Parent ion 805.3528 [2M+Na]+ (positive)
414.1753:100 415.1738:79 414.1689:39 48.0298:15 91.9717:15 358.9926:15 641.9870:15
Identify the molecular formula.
C19H23F2N5O2
Connectivity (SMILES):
Cc1c(C(=O)N2CCCN(C3CC3)CC2)nnn1-c1ccc(OC(F)F)cc1
Name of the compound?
1-cyclopropyl-4-{1-[4-(difluoromethoxy)phenyl]-5-methyl-1H-1,2,3-triazole-4-carbonyl}-1,4-diazepane
Instrument:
Bruker timsTOF Pro 2
CE:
40 eV
CCS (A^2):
289.6
